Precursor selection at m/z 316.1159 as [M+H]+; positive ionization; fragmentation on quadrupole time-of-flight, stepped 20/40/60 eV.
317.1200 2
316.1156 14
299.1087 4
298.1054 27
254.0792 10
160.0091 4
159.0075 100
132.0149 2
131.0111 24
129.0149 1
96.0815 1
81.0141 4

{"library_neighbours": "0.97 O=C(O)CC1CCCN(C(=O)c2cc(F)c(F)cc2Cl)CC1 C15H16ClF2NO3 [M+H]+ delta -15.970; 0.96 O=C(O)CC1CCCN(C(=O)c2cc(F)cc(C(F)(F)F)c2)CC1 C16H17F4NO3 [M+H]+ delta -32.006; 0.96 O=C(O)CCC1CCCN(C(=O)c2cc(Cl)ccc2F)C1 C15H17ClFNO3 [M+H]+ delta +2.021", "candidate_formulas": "C10H22FN3O3S2 (-0.1 ppm), C15H16F3NO3 (+1.3 ppm), C11H26NO3PS2 (-1.7 ppm), C13H21N3O2S2 (+3.5 ppm), C11H12F3N7O (+9.8 ppm); 48 CHNOPSFCl formulas within 10 ppm", "formula": "C15H16F3NO3", "fragments": "298.1054 C15H15F3NO2+, 254.0792 C13H11F3NO+, 131.0111 C6H2F3+", "smiles": "O=C(O)CC1CCCN(C(=O)c2cc(F)c(F)c(F)c2)CC1", "name": "2-[1-(3,4,5-trifluorobenzoyl)azepan-4-yl]acetic acid"}
